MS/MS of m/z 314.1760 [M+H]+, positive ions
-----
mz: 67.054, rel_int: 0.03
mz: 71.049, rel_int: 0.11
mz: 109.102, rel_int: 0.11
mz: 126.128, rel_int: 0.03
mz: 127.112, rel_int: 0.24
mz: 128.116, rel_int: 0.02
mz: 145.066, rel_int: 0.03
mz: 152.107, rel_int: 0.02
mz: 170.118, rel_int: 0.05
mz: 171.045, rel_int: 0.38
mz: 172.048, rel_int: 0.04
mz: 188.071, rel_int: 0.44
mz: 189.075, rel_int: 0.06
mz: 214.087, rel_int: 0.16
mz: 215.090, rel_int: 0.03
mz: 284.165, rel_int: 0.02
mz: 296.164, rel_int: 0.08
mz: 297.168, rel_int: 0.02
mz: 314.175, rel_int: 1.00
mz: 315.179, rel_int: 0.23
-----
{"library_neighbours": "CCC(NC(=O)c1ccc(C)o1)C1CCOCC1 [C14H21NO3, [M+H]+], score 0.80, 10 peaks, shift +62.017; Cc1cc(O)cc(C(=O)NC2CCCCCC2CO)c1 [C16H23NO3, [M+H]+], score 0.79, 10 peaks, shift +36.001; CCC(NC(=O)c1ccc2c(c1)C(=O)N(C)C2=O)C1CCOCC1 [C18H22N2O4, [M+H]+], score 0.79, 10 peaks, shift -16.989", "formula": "C19H23NO3", "rdbe": "9", "smiles": "c1(-c2ccccc2)ccoc1C(=O)NC(C)CCC1CCCO1", "instrument": "Bruker timsTOF Pro 2", "collision_energy": "20 eV", "ccs": "173.3"}
